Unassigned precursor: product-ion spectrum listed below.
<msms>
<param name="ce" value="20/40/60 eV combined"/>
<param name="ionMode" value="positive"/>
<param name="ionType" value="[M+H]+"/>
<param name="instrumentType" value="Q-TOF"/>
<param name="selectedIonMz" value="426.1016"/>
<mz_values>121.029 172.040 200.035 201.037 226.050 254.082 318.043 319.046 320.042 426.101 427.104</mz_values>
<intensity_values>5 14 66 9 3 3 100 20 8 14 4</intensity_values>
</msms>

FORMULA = C22H19NO6S
SMILES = COc1ccc(C2c3c(oc4ccccc4c3=O)C(=O)N2C2CCS(=O)(=O)C2)cc1
